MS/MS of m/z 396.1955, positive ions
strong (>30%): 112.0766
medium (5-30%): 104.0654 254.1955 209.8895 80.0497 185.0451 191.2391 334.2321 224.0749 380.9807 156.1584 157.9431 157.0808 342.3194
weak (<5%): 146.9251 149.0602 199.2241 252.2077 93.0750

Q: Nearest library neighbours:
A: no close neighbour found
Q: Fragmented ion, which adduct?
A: [M+H]+
Q: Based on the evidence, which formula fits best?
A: C19H29N3O4S
Q: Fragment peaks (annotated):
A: 224.0749 C11H14NO2S+; 157.0808 C7H13N2S+; 149.0602 C9H9O2+; 112.0766 C6H10NO+; 80.0497 C5H6N+
Q: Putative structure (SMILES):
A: COCc1ncsc1C(=O)N1CCCCC1COC(=O)N1CCCCCC1
Q: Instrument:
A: Bruker timsTOF Pro 2
Q: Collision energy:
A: 60 eV
Q: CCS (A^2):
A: 282.5
